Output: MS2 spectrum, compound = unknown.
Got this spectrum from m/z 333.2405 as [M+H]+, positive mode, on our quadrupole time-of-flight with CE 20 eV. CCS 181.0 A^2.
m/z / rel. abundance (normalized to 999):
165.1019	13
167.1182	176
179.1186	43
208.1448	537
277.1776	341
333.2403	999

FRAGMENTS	277.1776 C13H21N6O+, 208.1448 C11H18N3O+, 167.1182 C9H15N2O+
NEUTRAL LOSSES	C4H8 (butene) to 277.1776
FORMULA	C17H28N6O
RDBE	7
NAME	[(1-tert-butyl-1H-1,2,4-triazol-5-yl)methyl]({[(2R,3S)-2-(1-methyl-1H-imidazol-2-yl)oxan-3-yl]methyl})amine
SMILES	n1(C)ccnc1C1OCCCC1CNCc1ncnn1C(C)(C)C
